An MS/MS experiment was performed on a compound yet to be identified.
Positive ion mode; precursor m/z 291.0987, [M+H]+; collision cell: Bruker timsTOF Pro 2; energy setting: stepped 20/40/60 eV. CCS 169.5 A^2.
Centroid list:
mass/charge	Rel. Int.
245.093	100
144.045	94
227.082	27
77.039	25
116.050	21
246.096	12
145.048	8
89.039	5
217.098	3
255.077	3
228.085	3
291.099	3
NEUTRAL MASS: 290.0903
PRECURSOR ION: C14H15N2O5+
FRAGMENTS: 245.093 C13H13N2O3+; 227.082 C13H11N2O2+; 144.045 C9H6NO+; 116.050 C8H6N+; 77.039 C6H5+
NEUTRAL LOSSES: CH2O2 (formic acid (or H2O + CO)) to 245.093
DIAGNOSTIC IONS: 77.039 = phenyl
FORMULA: C14H14N2O5
RDBE: 9
GROUPS: carboxylic acid, amide, alcohol, benzene ring
SMILES: CC(O)(CNC(=O)c1cc(-c2ccccc2)no1)C(=O)O
